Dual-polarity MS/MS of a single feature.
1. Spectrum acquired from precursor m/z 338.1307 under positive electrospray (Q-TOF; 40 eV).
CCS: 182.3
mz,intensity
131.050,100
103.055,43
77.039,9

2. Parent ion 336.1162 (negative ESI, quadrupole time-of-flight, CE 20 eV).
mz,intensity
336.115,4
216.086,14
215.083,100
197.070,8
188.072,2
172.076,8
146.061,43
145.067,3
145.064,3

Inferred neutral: 337.1234 from 338.1307 as [M+H]+; 337.1235 from 336.1162 as [M-H]-
FORMULA: C19H16FN3O2
FRAGMENTS: from the [M+H]+ precursor, 103.055 C8H7+, 77.039 C6H5+
SMILES: c1cc(F)cc(-c2noc(C(C)NC(=O)c3ccc(C=C)cc3)n2)c1
